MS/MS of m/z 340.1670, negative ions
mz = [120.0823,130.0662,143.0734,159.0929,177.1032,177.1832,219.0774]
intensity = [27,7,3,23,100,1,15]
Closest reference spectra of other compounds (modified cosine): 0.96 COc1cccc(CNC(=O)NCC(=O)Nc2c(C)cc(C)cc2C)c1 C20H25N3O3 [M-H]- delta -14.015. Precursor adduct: [M-H]-. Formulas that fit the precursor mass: C19H23N3O3 (+1.0 ppm), C18H28ClNO3 (-4.4 ppm), C9H21F6N7 (-5.8 ppm), C7H20F5N9O (+9.3 ppm); 42 CHNOPSFCl formulas within 10 ppm. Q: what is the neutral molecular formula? C19H23N3O3. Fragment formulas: 177.1032 C10H13N2O-; 159.0929 C10H11N2-; 120.0823 C8H10N-. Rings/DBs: 10. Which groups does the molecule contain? amide, methoxy, urea, benzene ring. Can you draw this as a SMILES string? COc1cccc(CNC(=O)NCC(=O)Nc2c(C)cccc2C)c1. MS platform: Bruker timsTOF Pro 2. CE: stepped 20/40/60 eV. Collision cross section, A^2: 180.4.
